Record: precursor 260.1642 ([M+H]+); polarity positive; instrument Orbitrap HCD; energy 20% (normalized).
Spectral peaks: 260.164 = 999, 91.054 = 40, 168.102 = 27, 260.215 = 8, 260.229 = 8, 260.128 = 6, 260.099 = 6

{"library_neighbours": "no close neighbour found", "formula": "C16H21NO2", "fragments": "91.054 C7H7+", "smiles": "C(c1ccccc1)N1CC2CCC(C1)C21OCCO1"}
